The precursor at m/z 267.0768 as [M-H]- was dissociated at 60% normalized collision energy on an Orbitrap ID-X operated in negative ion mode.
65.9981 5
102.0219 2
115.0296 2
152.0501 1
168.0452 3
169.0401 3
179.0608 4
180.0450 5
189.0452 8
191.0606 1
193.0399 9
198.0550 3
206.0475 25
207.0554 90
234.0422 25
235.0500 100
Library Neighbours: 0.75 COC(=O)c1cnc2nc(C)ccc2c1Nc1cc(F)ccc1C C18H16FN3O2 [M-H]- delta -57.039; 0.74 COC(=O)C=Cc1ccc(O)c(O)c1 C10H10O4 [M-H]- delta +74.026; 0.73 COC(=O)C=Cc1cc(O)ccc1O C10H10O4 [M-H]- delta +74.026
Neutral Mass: 268.0848
Candidate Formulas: C7H16N4O5S (-0.2 ppm), C15H12N2O3 (-2.7 ppm), C8H9FN8O2 (+3.1 ppm), C15H15ClF2 (+3.9 ppm); 14 CHNOPSFCl formulas within 5 ppm
Formula: C15H12N2O3
Class: Organoheterocyclic compounds > Isoquinolines and derivatives > Isoquinolones and derivatives
Smiles: COC(=O)c1[nH]c(=O)c2ccccc2c1-c1ccc[nH]1
Name: methyl 1-oxo-4-(1H-pyrrol-2-yl)-2H-isoquinoline-3-carboxylate
